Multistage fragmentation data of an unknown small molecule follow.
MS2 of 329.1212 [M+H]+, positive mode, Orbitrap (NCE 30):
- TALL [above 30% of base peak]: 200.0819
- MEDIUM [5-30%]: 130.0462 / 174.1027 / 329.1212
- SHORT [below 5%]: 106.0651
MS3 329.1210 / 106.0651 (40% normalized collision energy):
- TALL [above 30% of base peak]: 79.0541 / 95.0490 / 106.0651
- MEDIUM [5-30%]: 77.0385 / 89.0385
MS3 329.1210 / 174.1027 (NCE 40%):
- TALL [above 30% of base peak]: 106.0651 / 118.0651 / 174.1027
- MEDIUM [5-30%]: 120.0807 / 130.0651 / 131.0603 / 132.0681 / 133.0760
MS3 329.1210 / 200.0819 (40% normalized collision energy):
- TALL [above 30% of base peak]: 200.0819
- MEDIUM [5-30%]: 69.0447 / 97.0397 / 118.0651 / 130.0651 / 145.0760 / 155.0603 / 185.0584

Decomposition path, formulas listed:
C17H15F2N4O+, minus C7H3F2NO gives C10H12N3+
C17H15F2N4O+, minus C6H5F2N gives C11H10N3O+
formula: C17H14F2N4O
smiles: Cn1ncc(NC(=O)Nc2ccc(F)cc2F)c1-c1ccccc1
